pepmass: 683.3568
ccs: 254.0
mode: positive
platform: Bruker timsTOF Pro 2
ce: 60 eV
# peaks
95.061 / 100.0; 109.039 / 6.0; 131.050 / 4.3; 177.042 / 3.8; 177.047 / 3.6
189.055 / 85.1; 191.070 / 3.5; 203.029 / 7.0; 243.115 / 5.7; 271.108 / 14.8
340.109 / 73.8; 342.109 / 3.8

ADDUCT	[2M+H]+
FORMULA	C19H23N3O3
PRECURSOR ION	C38H47N6O6+
GROUPS	amide; methoxy; benzene ring; pyrazole
SMILES	COc1cccc2c1OCC(C(=O)N(Cc1cnn(C)c1)C(C)C)=C2
